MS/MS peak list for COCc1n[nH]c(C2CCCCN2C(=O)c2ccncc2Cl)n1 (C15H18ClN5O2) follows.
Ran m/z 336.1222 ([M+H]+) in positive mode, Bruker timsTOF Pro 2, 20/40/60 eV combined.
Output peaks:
major, >30%: 336.1232 [C15H19ClN5O2+]	304.0971 [C14H15ClN5O+]	139.9905 [C6H3ClNO+]	111.9954 [C5H3ClN+] | moderate, 5-30%: 276.0907	223.0643 [C11H12ClN2O+]	164.1063	148.0875 [C8H10N3+]	136.1000 [C8H12N2+]	135.0922 [C8H11N2+]	84.9851	84.0814 [C5H10N+]
CCS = 175.8
